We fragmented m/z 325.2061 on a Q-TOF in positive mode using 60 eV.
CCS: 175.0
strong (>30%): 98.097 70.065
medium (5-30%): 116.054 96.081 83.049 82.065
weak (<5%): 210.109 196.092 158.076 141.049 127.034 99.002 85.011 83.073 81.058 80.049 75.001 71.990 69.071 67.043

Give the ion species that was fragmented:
[M+H]+
Report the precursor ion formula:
C16H29N4OS+
Single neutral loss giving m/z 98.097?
C10H17N3OS
Suggest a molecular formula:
C16H28N4OS
double_bond_equivalents:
5
Which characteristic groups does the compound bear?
tertiary amine; aniline nitrogen; piperidine
Tentative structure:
CC(C)Cc1nsc(NC2CCN(CC3CCOC3)CC2)n1
